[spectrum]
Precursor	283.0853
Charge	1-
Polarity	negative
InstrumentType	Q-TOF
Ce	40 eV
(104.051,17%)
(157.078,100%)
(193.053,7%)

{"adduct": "[M-H]-", "formula": "C13H17ClN2O3", "fragments": "193.053 C10H10ClN2-; 157.078 C10H9N2-", "smiles": "c1(N2CCCC(OCC)C2)ncc(C(=O)O)cc1Cl"}
